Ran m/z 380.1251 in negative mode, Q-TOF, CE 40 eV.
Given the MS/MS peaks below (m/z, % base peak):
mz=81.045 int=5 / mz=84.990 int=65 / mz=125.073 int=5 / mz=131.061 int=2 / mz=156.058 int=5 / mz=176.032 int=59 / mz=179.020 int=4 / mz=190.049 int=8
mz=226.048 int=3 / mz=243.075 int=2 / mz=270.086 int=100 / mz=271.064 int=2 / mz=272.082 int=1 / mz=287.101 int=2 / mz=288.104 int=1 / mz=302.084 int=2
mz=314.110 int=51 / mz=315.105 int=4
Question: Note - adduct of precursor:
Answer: [M+HCOO]-
Question: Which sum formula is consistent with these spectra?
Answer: C14H17F4N3O2
Question: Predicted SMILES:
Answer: O=C(NCCF)NC1CCN(c2cccc(OC(F)(F)F)c2)C1
